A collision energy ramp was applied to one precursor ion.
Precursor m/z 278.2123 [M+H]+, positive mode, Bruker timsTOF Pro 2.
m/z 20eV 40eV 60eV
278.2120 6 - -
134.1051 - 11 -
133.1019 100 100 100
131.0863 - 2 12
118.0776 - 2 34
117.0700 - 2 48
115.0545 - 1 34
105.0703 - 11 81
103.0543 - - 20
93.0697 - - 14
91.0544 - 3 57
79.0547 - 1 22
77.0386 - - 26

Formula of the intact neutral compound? C17H27NO2. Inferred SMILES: Cc1cc(C)c(CNCC2(CO)CCOCC2)c(C)c1.
